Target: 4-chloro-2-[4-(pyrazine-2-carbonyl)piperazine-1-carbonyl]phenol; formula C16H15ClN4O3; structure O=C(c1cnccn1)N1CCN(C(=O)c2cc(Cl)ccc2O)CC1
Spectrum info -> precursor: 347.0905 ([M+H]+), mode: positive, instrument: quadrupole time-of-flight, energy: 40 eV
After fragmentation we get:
'79.029': 10 (C4H3N2+) | '107.024': 14 (C5H3N2O+) | '126.995': 10 (C6H4ClO+) | '150.067': 93 (C7H8N3O+) | '154.990': 100 (C7H4ClO2+) | '176.082': 13 (C9H10N3O+) | '193.109': 33 (C9H13N4O+)
Ion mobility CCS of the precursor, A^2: 175.0
